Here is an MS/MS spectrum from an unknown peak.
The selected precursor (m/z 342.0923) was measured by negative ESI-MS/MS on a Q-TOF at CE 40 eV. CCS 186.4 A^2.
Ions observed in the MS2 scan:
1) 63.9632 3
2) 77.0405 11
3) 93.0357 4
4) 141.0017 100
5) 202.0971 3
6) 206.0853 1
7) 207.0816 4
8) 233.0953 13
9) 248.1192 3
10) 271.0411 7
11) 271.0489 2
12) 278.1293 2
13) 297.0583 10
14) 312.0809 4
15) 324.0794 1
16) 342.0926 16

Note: [M-H]- assumed; M = 342.0923 + 1.0073 = 343.0996 Da.
10 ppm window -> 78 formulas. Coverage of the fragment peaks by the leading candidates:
C10H17N9OS2 -0.5 ppm, 95%
C17H17N3O3S +1.5 ppm, 99%
C14H18FN3O4S -1.8 ppm, 95%
C9H21N5O5S2 +3.4 ppm, 99%
C12H17F4N3O2S +5.3 ppm, 99%
Fragments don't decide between C17H17N3O3S and C9H21N5O5S2 here. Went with C17H17N3O3S (+1.5 ppm, RDBE 11).
Taking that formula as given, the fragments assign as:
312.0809 C16H14N3O2S-, loss of formaldehyde (CH2O)
202.0971 C11H12N3O-, loss of C6H4O2S
141.0017 C6H5O2S-, loss of C11H11N3O
77.0405 C6H5-, loss of C11H11N3O3S
63.9632 O2S-, loss of C17H16N3O
So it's C1COC(c2nc3cc(NS(=O)(=O)c4ccccc4)ccc3[nH]2)C1, which fits C17H17N3O3S.
